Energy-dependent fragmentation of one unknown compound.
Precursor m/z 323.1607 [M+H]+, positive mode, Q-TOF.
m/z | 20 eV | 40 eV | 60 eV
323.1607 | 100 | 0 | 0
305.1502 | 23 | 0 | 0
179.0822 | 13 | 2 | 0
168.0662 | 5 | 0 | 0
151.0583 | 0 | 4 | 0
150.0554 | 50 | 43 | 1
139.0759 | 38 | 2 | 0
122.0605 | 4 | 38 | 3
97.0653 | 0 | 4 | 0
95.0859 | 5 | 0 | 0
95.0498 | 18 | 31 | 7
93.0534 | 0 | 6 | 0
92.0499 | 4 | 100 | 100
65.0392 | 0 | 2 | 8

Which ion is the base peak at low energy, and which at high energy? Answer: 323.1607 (C16H23N2O5+) and 92.0499 (C6H6N+), respectively.
Product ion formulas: 305.1502 C16H21N2O4+, 179.0822 C9H11N2O2+, 150.0554 C8H8NO2+, 139.0759 C8H11O2+, 122.0605 C7H8NO+, 95.0498 C6H7O+, 92.0499 C6H6N+
Write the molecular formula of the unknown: C16H22N2O5
Elucidated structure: COc1cc(C)cnc1C(=O)NCC(C(=O)O)C1CCOCC1
